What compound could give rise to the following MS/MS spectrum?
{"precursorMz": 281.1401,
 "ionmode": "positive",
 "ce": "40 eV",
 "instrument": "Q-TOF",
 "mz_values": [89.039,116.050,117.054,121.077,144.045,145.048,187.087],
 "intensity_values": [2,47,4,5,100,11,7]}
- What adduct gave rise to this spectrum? [M+H]+
- State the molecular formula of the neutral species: C16H16N4O
- Proposed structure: O=C(NCCNc1ccccn1)c1ccc2cc[nH]c2c1
- What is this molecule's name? N-{2-[(pyridin-2-yl)amino]ethyl}-1H-indole-6-carboxamide
